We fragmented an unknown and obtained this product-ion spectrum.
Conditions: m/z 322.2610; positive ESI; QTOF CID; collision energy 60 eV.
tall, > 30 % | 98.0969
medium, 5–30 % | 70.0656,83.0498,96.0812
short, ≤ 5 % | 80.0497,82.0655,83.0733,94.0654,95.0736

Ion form [M+H]+; neutral M computed as 322.2610 - 1.0073 = 321.2537.
Considering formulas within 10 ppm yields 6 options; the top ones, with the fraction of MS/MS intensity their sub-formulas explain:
C14H32FN5O2 -0.9 ppm, 82%
C15H36N3O2P -2.5 ppm, 82%
C17H31N5O +2.7 ppm, 100%
C14H35N5OS -7.8 ppm, 81%
Record: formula C17H31N5O; mass accuracy +2.7 ppm; RDBE 5; chosen by fragment support.
Product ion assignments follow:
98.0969 C6H12N+, loss of C11H20N4O
96.0812 C6H10N+, loss of C11H22N4O
94.0654 C6H8N+, loss of C11H24N4O
83.0498 C5H7O+, loss of C12H25N5
70.0656 C4H8N+, loss of C13H24N4O
Substructures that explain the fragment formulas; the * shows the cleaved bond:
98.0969 *CN1CCC(*)CC1
96.0812 *CN1CCC(*)CC1
94.0654 *CN1CCC(*)CC1
83.0498 *CC1CCOC1
The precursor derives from N-[(1-tert-butyl-1H-1,2,3-triazol-4-yl)methyl]-1-[(oxolan-3-yl)methyl]piperidin-4-amine (C17H31N5O), SMILES CC(C)(C)n1cc(CNC2CCN(CC3CCOC3)CC2)nn1.
WARNING: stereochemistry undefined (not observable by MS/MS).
